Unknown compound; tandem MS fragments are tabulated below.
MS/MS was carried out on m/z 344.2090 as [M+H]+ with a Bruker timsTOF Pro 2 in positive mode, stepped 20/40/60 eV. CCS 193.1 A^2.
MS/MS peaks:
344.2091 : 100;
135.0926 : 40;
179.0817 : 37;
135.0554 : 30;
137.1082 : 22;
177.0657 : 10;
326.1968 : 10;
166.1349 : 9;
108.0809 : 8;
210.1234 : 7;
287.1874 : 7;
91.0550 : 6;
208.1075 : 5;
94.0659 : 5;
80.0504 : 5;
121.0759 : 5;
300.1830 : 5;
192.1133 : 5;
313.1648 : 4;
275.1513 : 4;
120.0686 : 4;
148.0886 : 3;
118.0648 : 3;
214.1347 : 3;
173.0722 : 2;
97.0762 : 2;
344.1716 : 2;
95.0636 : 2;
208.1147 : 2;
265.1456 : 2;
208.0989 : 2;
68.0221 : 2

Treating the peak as [M+H]+ leaves a neutral of 344.2090 - 1.0073 = 343.2017 Da.
Within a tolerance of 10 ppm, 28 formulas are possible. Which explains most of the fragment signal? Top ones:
C15H26FN5O3 -0.7 ppm, 93%
C16H30N3O3P -2.2 ppm, 92%
C18H25N5O2 +2.6 ppm, 98%
C13H26ClN9 +5.1 ppm, 91%
Fragment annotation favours C18H25N5O2, with a +2.6 ppm error and RDBE of 9.
How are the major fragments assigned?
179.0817 C9H11N2O2+, loss of C9H15N3
177.0657 C9H9N2O2+, loss of C9H17N3
137.1082 C8H13N2+, loss of C10H13N3O2
135.0926 C8H11N2+, loss of C10H15N3O2
135.0554 C7H7N2O+, loss of C11H19N3O
Annotation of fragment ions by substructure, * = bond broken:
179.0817 *C(=O)c1n[nH]c2c1CC(C)OC2C
177.0657 *C(=O)c1n[nH]c2c1CC(C)OC2C
137.1082 *Cc1cnc(C(C)C)nc1
135.0926 *Cc1cnc(C(C)C)nc1
Final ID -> CC1Cc2c(C(=O)N(C)Cc3cnc(C(C)C)nc3)n[nH]c2C(C)O1 | C18H25N5O2
